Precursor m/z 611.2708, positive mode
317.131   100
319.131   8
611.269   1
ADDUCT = [2M+Na]+
FORMULA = C15H22N2O2S
INSTRUMENT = Bruker timsTOF Pro 2
COLLISION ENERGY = 20 eV
CCS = 249.3
